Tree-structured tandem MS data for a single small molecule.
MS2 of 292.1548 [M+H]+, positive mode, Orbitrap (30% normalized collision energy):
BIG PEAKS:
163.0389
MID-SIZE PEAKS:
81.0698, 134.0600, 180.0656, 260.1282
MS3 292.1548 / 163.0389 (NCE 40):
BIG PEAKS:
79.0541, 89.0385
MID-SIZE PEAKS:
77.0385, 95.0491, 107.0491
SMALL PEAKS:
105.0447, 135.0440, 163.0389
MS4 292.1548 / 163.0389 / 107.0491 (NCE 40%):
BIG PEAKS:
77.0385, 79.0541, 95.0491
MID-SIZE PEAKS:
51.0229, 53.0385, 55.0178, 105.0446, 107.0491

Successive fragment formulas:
C16H22NO4+, minus C7H15NO gives C9H7O3+, minus C2O2 gives C7H7O+
Formula: C16H21NO4
Smiles: COC1CCCCC1NC(=O)c1cccc(CC(=O)O)c1
